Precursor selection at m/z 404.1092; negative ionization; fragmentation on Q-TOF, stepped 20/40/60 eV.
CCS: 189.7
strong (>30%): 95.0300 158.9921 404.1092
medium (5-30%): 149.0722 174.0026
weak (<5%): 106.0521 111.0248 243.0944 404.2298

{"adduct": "[M-H]-", "precursor_ion": "C19H19FN3O4S-", "fragments": "174.0026 C6H5FNO2S-, 158.9921 C6H4FO2S-, 149.0722 C8H9N2O-, 95.0300 C6H4F-", "formula": "C19H20FN3O4S", "rdbe": "11", "groups": "amide, sulfonamide, benzene ring, pyrrolidine, aryl fluoride", "smiles": "CC(=O)Nc1ccc(NC(=O)C2CCCN2S(=O)(=O)c2ccc(F)cc2)cc1"}
